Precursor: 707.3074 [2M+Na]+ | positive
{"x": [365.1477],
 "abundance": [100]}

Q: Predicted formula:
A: C19H22N2O4
Q: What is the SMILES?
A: COCc1ccccc1CNC(=O)C1CC(=O)N(Cc2ccco2)C1
Q: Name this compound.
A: 1-[(furan-2-yl)methyl]-N-{[2-(methoxymethyl)phenyl]methyl}-5-oxopyrrolidine-3-carboxamide
Q: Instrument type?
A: Bruker timsTOF Pro 2
Q: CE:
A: 60 eV
Q: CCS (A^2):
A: 258.0
